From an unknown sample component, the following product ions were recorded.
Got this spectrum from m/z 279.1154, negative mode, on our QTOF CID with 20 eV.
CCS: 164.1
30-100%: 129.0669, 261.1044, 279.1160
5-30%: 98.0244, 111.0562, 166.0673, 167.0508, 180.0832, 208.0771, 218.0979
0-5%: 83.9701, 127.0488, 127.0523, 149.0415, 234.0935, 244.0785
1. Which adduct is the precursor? [M-H]-
2. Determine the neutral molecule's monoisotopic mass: 280.1223
3. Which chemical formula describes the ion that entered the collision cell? C14H16FN2O3-
4. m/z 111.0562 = C5H7N2O-
5. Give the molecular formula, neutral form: C14H17FN2O3
6. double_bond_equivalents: 7
7. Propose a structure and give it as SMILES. NC(=O)C1CC(O)CN1C(=O)CCc1ccc(F)cc1
8. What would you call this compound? (2S,4R)-1-[3-(4-fluorophenyl)propanoyl]-4-hydroxypyrrolidine-2-carboxamide
